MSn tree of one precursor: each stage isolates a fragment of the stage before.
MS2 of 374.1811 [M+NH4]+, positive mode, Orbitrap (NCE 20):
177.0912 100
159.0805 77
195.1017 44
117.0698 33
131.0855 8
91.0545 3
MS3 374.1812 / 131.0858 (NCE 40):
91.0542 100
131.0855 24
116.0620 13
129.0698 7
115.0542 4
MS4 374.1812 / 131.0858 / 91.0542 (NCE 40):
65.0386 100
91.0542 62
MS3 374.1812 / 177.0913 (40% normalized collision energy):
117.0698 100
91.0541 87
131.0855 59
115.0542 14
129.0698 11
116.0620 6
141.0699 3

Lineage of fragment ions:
C17H28NO8+, minus C7H17NO8 gives C10H11+, minus C3H4 gives C7H7+
C17H28NO8+, minus C6H15NO6 gives C11H13O2+
1. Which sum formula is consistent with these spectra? C17H24O8
2. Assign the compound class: Lipids and lipid-like molecules > Fatty Acyls > Fatty acyl glycosides
3. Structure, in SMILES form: O=C(O)CC(CCc1ccccc1)OC1OC(CO)C(O)C(O)C1O
4. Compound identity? (3R)-5-phenyl-3-[(2R,3R,4S,5S,6R)-3,4,5-trihydroxy-6-(hydroxymethyl)oxan-2-yl]oxypentanoic acid
